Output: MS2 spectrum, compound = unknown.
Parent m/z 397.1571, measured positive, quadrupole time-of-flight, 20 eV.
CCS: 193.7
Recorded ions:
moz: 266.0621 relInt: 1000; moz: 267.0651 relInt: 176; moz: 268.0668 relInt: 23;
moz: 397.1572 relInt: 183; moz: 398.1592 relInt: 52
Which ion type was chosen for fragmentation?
[M+H]+
Monoisotopic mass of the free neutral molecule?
396.1485
Give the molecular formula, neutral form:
C22H21FN2O4
Functional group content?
ester, amide, benzene ring, aryl fluoride
Identify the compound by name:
(diethylcarbamoyl)methyl 2-[5-(2-fluorophenyl)-1,3-oxazol-2-yl]benzoate
Structure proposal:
CCN(CC)C(=O)COC(=O)c1ccccc1-c1ncc(-c2ccccc2F)o1
